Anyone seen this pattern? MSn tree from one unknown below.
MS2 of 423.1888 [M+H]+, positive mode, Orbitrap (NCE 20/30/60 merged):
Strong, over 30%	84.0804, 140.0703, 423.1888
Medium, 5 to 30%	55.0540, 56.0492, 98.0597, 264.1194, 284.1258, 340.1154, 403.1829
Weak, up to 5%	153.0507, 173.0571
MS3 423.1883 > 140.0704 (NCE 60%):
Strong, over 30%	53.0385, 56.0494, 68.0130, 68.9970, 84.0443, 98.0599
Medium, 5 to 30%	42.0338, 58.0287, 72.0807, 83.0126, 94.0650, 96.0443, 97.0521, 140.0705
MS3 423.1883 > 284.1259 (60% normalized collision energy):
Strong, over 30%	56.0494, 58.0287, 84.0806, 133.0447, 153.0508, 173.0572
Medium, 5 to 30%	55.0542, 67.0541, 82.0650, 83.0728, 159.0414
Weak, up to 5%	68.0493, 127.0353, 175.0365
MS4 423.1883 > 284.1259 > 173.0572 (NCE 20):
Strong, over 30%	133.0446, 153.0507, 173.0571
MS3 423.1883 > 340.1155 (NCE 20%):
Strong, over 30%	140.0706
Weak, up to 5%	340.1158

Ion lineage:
C22H26F3N2O3+ -(C15H16F3NO)-> C7H10NO2+
C22H26F3N2O3+ -(C7H9NO2)-> C15H17F3NO+ -(C6H9NO)-> C9H8F3+
Proposed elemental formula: C22H25F3N2O3. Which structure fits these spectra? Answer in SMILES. Cc1cc(OC2CCN(C(=O)CCc3ccc(C(F)(F)F)cc3)CC2)cc(=O)n1C.
